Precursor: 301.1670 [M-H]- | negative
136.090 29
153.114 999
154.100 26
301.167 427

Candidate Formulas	C16H22N4O2 (0.0 ppm), C16H30OS2 (+1.6 ppm), C11H23ClN8 (+2.8 ppm), C11H25F3N4S (-3.1 ppm), C16H27FO2S (+8.9 ppm); 18 CHNOPSFCl formulas within 10 ppm
Formula	C16H22N4O2
Fragments	153.114 C7H13N4-
Smiles	COc1ccccc1CC(=O)NC(c1nnc(C)[nH]1)C(C)C
Instrument	Bruker timsTOF Pro 2
Collision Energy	20 eV
Ccs	184.8
